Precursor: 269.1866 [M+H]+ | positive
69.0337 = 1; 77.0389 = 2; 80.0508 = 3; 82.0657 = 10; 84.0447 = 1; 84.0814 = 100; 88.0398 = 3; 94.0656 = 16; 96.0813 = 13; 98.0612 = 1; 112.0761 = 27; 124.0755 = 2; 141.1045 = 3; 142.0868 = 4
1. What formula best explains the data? C14H24N2O3
2. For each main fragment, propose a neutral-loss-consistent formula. 112.0761 C6H10NO+; 94.0656 C6H8N+; 84.0814 C5H10N+
3. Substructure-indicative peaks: 84.0814 = tetrahydropyridinium (piperidine type)
4. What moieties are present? amide, piperidine
5. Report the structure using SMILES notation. NC(=O)C1CCN(C(=O)COC2CCCCC2)CC1
6. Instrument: Bruker timsTOF Pro 2
7. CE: 60 eV
8. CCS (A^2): 166.6
